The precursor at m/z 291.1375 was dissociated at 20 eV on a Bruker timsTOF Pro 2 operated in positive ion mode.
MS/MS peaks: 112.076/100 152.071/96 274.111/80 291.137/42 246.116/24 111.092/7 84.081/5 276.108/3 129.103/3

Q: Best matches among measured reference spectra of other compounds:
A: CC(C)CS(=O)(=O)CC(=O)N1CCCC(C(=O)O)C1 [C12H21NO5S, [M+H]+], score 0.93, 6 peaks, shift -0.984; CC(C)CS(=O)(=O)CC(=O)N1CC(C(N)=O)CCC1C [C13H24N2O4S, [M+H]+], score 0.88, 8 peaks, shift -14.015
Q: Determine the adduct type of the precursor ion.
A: [M+H]+
Q: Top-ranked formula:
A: C12H22N2O4S
Q: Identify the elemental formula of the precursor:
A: C12H23N2O4S+
Q: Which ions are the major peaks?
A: 274.111 C12H20NO4S+, 246.116 C11H20NO3S+, 152.071 C8H10NO2+, 112.076 C6H10NO+, 111.092 C6H11N2+
Q: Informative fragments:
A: 84.081 = tetrahydropyridinium (piperidine type)
Q: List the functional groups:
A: amide; sulfone; piperidine
Q: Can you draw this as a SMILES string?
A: CC(C)CS(=O)(=O)CC(=O)N1CCCC(C(N)=O)C1
